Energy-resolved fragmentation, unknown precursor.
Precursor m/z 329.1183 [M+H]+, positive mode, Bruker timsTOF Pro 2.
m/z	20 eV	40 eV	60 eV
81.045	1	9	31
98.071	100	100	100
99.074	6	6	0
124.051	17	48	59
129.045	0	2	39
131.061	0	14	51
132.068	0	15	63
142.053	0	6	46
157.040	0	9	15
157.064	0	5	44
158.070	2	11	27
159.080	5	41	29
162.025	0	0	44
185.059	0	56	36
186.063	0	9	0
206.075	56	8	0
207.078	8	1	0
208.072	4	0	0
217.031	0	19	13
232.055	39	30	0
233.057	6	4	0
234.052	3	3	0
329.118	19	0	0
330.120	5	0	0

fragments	232.055 C11H10N3OS+, 217.031 C8H5N6S+, 206.075 C10H12N3S+, 158.070 C9H8N3+, 142.053 C9H6N2+, 124.051 C5H6N3O+, 98.071 C4H8N3+, 81.045 C4H5N2+
formula	C15H16N6OS
smiles	CSc1cnn(-c2ccccc2)c1NC(=O)Nc1ccn(C)n1
